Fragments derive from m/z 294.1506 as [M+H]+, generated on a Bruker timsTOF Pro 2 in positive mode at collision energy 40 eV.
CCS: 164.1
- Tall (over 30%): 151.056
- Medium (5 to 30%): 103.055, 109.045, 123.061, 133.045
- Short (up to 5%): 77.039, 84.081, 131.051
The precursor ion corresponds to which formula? C16H21FNO3+. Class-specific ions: 109.045 = fluorobenzyl, 84.081 = tetrahydropyridinium (piperidine type), 77.039 = phenyl. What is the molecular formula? C16H20FNO3. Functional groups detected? carboxylic acid, amide, benzene ring, piperidine, aryl fluoride. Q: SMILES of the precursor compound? CCc1ccc(F)cc1C(=O)N1CCCCC1CC(=O)O.
